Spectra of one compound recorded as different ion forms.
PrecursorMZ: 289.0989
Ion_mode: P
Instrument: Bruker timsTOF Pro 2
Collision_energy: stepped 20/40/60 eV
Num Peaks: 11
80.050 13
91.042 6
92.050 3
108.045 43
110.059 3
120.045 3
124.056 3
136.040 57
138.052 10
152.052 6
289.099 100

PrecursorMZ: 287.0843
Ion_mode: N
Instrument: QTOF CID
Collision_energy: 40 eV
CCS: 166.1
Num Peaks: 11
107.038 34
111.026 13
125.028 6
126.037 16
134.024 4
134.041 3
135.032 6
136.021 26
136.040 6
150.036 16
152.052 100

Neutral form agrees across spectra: 288.0916 from 289.0989 as [M+H]+, 288.0916 from 287.0843 as [M-H]-.
Formula	C15H13FN2O3
Fragments	from the [M-H]- precursor, 152.052 C8H7FNO-; 150.036 C8H5FNO-; 136.021 C7H3FNO-; 126.037 C6H5FNO-; 107.038 C6H5NO-
Smiles	Cc1cc(=O)[nH]cc1C(=O)N1CCOc2cc(F)ccc21
